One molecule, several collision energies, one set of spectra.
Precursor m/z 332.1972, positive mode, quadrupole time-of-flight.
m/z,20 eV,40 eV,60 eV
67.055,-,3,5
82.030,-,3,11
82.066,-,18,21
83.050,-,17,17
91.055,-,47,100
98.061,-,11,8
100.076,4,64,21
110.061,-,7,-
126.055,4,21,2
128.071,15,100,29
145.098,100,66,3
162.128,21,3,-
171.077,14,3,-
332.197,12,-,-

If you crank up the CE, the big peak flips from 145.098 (C6H13N2O2+) to 91.055 (C7H7+).
PRECURSOR_TYPE:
[M+H]+
Label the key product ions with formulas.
171.077 C7H11N2O3+, 162.128 C11H16N+, 145.098 C6H13N2O2+, 128.071 C6H10NO2+, 126.055 C6H8NO2+, 100.076 C5H10NO+, 98.061 C5H8NO+, 91.055 C7H7+
Chemical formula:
C18H25N3O3
Annotation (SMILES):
NC(=O)C1CCC(CNC(=O)NC2CCCC2c2ccccc2)O1
